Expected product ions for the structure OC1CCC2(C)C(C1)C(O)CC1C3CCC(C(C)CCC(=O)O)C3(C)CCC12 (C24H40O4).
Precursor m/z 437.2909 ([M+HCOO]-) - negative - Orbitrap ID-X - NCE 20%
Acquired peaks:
strong (>30%): 391.2838 [C24H39O4-]
medium (5-30%): 44.9976 [CHO2-]
